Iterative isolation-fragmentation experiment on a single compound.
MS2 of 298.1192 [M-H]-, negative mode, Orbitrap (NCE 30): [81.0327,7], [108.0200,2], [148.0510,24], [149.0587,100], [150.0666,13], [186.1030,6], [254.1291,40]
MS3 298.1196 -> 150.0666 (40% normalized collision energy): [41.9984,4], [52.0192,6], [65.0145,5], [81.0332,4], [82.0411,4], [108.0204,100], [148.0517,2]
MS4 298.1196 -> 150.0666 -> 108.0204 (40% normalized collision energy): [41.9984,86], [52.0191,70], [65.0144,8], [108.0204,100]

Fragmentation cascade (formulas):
C16H16N3O3- -(C9H8O2)-> C7H8N3O- -(C3H6)-> C4H2N3O-
Q: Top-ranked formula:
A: C16H17N3O3
Q: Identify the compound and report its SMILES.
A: CC(c1ccccc1)n1ccc(NC(=O)C2(C(=O)O)CC2)n1
